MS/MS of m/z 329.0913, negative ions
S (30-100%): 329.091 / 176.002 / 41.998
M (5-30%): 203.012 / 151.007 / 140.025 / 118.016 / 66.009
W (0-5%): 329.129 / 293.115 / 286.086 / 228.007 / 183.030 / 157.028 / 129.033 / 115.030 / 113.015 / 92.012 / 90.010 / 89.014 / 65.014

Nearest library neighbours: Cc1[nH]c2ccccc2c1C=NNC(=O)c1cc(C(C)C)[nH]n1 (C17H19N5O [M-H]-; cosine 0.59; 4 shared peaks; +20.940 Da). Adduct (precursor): [M-H]-. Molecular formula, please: C15H15ClN6O. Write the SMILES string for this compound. N1(c2nc3nonc3nc2Nc2cccc(Cl)c2)CCCCC1. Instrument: Orbitrap ID-X, MSn scans merged into one pseudo-MS2. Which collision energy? NCE 20/40/45/60 merged.
